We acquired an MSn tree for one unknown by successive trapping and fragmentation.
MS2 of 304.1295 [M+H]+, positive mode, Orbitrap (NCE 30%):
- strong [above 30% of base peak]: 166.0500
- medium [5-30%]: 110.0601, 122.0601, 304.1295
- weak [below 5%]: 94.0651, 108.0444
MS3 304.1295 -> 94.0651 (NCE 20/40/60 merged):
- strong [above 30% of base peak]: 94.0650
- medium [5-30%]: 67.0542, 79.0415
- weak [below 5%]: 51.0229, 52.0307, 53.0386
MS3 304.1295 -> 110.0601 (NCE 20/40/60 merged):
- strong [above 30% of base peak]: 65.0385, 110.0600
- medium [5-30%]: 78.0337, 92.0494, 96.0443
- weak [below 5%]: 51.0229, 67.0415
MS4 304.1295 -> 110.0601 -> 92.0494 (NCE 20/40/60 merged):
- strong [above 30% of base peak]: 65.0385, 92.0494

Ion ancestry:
C15H18N3O4+ -(C9H10N2O4)-> C6H8N+
C15H18N3O4+ -(C9H10N2O3)-> C6H8NO+ -(H2O)-> C6H6N+
{"formula": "C15H17N3O4", "name": "2,6-DIMETHOXY-N-[(2-METHOXYPYRIDIN-3-YL)METHYL]PYRIDINE-3-CARBOXAMIDE", "smiles": "COc1ccc(C(=O)NCc2cccnc2OC)c(OC)n1"}
